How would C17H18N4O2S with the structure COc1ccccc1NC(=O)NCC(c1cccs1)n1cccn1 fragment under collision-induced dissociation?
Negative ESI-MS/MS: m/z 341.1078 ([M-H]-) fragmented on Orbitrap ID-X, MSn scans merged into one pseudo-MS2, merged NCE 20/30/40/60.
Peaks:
High | 41.9980 [CNO-] 107.0374
Mid | 67.0295 [C3H3N2-] 122.0604 [C7H8NO-] 124.0225 [C6H6NS-] 179.0271 206.0385 341.1057 [C17H17N4O2S-]
